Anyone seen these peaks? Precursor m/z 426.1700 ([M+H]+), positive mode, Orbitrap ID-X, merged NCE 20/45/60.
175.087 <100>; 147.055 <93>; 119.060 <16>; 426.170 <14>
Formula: C22H24ClN5O2
Precursor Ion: C22H25ClN5O2+
Fragments: 175.087 C10H11N2O+; 147.055 C8H7N2O+; 119.060 C7H7N2+
Name: domperidone
Smiles: O=c1[nH]c2ccccc2n1CCCN1CCC(n2c(=O)[nH]c3cc(Cl)ccc32)CC1
